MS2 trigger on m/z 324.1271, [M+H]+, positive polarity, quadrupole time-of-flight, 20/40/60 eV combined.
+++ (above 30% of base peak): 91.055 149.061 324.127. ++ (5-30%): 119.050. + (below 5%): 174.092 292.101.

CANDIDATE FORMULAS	C16H21NO4S (+2.1 ppm), C18H23Cl2N (-2.9 ppm), C13H20ClF2N3O2 (-4.3 ppm), C17H14FN5O (+4.9 ppm), C13H17N5O5 (-9.7 ppm); 45 CHNOPSFCl formulas within 10 ppm
FORMULA	C16H21NO4S
FRAGMENTS	292.101 C15H18NO3S+; 174.092 C11H12NO+; 149.061 C9H9O2+; 119.050 C8H7O+; 91.055 C7H7+
DIAGNOSTIC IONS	91.055 = benzyl/tropylium
SMILES	COC(=O)c1ccccc1CN(C1CC1)C1CCS(=O)(=O)C1
